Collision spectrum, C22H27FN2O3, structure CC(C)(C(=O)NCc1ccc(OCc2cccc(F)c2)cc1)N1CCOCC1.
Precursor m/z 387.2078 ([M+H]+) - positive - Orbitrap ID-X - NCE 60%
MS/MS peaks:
ProductMz | I | Ion
84.081 | 11 | C5H10N+
109.045 | 34 | C7H6F+
128.107 | 100 | C7H14NO+
